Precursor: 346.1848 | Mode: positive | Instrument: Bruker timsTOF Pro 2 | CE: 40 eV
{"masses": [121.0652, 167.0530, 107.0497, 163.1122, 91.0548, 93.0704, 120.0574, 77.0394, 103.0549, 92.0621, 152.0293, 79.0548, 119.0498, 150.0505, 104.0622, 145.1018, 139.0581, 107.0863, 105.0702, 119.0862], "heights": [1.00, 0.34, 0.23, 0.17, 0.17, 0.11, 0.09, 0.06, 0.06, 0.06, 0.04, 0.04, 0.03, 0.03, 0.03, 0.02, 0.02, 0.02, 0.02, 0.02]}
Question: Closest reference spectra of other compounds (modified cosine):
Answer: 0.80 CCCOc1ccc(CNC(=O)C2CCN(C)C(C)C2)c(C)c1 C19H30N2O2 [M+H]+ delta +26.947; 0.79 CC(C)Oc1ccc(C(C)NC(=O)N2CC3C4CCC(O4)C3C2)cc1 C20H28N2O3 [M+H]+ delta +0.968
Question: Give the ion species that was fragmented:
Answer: [M+H]+
Question: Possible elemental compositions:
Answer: C20H27NO2S (+3.7 ppm), C12H23N7O5 (+4.2 ppm), C16H31Cl2F2N (-7.6 ppm), C13H30ClFN3O2P (+7.8 ppm); 38 CHNOPSFCl formulas within 10 ppm
Question: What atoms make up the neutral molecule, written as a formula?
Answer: C20H27NO2S
Question: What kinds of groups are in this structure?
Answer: secondary amine; benzene ring
Question: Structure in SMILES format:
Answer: CC(C)COc1cccc(CNC(C)c2ccc(S(C)=O)cc2)c1
